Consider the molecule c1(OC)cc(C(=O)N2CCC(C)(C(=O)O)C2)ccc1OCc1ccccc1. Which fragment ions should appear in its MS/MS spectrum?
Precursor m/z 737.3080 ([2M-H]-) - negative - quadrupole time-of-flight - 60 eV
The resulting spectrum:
ProductMz             relative abundance    Ion
-----------------------------------------------------------------
150.032               2                     C8H6O3-
163.027               4                     C8H5NO3-
178.051               100                   C9H8NO3-
232.098               9                     C13H14NO3-
324.160               22                    C20H22NO3-
368.150               51                    C21H22NO5-
Ion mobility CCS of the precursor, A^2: 267.9
